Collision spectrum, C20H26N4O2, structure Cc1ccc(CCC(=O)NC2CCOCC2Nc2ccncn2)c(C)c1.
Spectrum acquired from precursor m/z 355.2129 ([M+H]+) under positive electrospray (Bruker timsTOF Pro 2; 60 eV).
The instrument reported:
119.0859 (999, C9H11+), 96.0561 (664, C4H6N3+), 108.0560 (392, C5H6N3+), 122.0718 (207, C6H8N3+), 83.0496 (198, C5H7O+), 178.0982 (173, C9H12N3O+), 91.0548 (152, C7H7+), 148.0873 (148, C8H10N3+), 150.0668 (142, C7H8N3O+), 95.0606 (135, C5H7N2+), 100.0764 (121, C5H10NO+), 81.0448 (82, C4H5N2+), 151.0871 (63, C8H11N2O+), 117.0703 (61, C9H9+), 160.0873 (58, C9H10N3+), 133.1017 (57, C10H13+), 131.0605 (54, C8H7N2+), 121.0762 (50, C7H9N2+), 195.1247 (47, C9H15N4O+), 168.1137 (41, C8H14N3O+)
Ion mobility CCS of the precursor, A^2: 186.6
